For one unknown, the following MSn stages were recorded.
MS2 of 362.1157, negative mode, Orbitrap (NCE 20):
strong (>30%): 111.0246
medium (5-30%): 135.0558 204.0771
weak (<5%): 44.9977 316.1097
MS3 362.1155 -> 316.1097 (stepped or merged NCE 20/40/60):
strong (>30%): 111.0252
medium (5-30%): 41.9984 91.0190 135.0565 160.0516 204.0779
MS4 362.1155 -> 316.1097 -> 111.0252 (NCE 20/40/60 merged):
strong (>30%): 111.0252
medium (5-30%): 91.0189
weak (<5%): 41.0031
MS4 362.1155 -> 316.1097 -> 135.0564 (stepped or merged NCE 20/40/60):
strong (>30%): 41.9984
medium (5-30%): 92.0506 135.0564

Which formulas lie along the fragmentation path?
C17H17FN3O5- -(CH2O2)-> C16H15FN3O3- -(C10H11N3O2)-> C6H4FO-
C17H17FN3O5- -(CH2O2)-> C16H15FN3O3- -(C9H8FNO2)-> C7H7N2O-
What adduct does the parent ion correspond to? [M+HCOO]-. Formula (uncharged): C16H16FN3O3. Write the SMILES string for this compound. NC(=O)c1cccc(NC(=O)NCCOc2ccc(F)cc2)c1.
